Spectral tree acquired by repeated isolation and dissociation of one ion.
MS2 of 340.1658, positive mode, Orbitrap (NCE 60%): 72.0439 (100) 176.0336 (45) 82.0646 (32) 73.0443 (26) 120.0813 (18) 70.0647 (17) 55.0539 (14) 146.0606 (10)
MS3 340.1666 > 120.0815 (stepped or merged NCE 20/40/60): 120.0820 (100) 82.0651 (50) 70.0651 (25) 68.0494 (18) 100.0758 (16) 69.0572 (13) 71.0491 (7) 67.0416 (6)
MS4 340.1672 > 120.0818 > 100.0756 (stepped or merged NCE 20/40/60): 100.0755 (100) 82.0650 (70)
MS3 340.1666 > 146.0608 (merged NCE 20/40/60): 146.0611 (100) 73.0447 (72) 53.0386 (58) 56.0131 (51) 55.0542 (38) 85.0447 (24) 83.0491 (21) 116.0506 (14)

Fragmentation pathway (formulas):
C16H23FN3O4+ -(C11H12N2O3)-> C5H11FNO+ -(FH)-> C5H10NO+
C16H23FN3O4+ -(C10H14N2O2)-> C6H9FNO2+
- What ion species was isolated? [M+H]+
- What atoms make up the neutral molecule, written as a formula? C16H22FN3O4
- Output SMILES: COc1cc(C(=O)N(C)C)ccc1NC(=O)N1CCC(F)(CO)C1
